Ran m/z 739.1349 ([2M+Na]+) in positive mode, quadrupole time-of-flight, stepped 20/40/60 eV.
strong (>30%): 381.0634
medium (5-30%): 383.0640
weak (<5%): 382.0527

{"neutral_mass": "358.0736", "formula": "C16H14N4O4S"}
